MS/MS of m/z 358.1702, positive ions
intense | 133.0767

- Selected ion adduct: [M+H]+
- Formulas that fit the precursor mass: C14H26ClF2N3O3 (-0.4 ppm), C18H23N5OS (+1.7 ppm), C12H23ClF3N7 (-7.4 ppm), C15H24ClF4N3 (+9.6 ppm); 53 CHNOPSFCl formulas within 10 ppm
- Top-ranked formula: C18H23N5OS
- Sum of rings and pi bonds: 10
- Structure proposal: CC(=O)NC1(c2nc(C)cs2)CCN(Cc2cc(C#N)n(C)c2C)C1
- MS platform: Bruker timsTOF Pro 2
- Collision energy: 40 eV
- CCS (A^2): 190.9
